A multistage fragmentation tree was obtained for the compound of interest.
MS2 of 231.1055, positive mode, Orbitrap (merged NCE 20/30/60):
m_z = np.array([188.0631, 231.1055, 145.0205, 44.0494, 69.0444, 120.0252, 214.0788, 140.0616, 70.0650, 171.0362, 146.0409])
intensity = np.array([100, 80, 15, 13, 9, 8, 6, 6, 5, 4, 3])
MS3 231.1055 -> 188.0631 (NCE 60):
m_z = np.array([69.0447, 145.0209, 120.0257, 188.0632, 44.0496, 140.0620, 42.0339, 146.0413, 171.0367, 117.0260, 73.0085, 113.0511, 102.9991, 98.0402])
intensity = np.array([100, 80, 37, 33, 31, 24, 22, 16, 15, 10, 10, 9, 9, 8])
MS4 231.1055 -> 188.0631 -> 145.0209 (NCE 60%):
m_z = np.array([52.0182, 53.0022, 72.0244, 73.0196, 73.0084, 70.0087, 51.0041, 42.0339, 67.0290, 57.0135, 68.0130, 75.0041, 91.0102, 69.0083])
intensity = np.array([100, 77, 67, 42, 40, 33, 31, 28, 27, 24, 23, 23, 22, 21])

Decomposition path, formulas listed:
C9H13F2N4O+ -(C2H5N)-> C7H8F2N3O+ -(C2H5N)-> C5H3F2N2O+
adduct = [M+H]+
formula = C9H12F2N4O
smiles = O=c1cc(C(F)F)[nH]c(N2CCNCC2)n1
